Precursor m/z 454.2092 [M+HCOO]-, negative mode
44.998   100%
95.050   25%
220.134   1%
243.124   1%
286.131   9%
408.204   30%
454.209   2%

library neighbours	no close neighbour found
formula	C22H27N5O3
smiles	C1CCN(c2ccc(-c3nc(C)no3)cn2)CC1C(=O)NC(C)CCc1ccco1
instrument	Orbitrap ID-X, MSn scans merged into one pseudo-MS2
collision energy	merged NCE 15/20/40/60
